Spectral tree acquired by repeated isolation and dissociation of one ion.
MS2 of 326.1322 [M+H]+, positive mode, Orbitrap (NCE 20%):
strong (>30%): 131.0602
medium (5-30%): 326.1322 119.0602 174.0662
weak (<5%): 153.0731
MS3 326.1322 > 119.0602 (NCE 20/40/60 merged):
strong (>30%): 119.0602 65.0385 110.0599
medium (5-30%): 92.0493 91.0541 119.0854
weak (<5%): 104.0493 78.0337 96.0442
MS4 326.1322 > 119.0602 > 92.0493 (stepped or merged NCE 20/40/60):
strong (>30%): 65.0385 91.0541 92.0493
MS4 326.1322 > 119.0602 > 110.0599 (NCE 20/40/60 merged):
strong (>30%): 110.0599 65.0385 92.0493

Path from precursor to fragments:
C18H20N3OS+ -(C11H13NOS)-> C7H7N2+ -(CHN)-> C6H6N+
Deduce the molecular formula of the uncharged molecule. C18H19N3OS. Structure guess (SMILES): O=C(NCc1cnn2ccccc12)C1(c2cccs2)CCCC1.
